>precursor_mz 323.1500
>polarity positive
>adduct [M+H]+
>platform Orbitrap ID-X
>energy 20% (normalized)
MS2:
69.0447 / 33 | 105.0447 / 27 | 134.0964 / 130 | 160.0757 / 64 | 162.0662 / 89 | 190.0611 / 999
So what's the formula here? C18H18N4O2
Structure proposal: Cc1nc(Cn2cccc2C(=O)N2c3ccccc3CC2C)no1
Name: 2-METHYL-1-{1-[(5-METHYL-1,2,4-OXADIAZOL-3-YL)METHYL]-1H-PYRROLE-2-CARBONYL}-2,3-DIHYDRO-1H-INDOLE
